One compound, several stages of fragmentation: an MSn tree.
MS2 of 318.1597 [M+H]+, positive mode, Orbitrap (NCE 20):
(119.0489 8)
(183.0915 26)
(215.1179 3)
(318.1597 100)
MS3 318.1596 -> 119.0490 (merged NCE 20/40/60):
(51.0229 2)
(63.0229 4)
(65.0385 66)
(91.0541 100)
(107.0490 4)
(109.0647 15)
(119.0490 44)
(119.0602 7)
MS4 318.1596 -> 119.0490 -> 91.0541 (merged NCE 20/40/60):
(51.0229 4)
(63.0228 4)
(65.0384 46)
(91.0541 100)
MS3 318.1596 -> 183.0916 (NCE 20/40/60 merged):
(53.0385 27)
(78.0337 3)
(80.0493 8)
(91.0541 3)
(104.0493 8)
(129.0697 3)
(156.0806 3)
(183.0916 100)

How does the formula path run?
C20H20N3O+ -(C12H13N3)-> C8H7O+ -(CO)-> C7H7+
C20H20N3O+ -(C8H9NO)-> C12H11N2+
1. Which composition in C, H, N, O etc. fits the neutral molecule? C20H19N3O
2. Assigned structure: Cc1ccccc1C(=O)NCCc1cnc(-c2ccccc2)nc1
3. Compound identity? 2-methyl-N-(2-(2-phenylpyrimidin-5-yl)ethyl)benzamide
